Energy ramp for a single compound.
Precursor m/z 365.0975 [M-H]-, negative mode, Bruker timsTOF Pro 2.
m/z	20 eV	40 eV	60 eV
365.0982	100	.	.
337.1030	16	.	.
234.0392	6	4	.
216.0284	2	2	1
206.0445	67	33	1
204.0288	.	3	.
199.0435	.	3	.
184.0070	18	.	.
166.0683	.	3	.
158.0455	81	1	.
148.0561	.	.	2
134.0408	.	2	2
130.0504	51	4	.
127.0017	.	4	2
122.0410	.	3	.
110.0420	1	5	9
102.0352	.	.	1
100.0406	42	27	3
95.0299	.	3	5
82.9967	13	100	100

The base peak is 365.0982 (C17H18FN2O4S-) when the collision energy is low and 82.9967 (C4H3S-) when it is high.
{"fragments": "337.1030 C16H18FN2O3S-, 206.0445 C11H9FNS-, 158.0455 C6H8NO4-, 130.0504 C5H8NO3-, 100.0406 C4H6NO2-, 82.9967 C4H3S-", "formula": "C17H19FN2O4S", "name": "N-(1,3-dihydroxy-2-methylpropan-2-yl)-N'-(4-fluorophenyl)-N'-[(thiophen-2-yl)methyl]ethanediamide", "smiles": "CC(CO)(CO)NC(=O)C(=O)N(Cc1cccs1)c1ccc(F)cc1"}
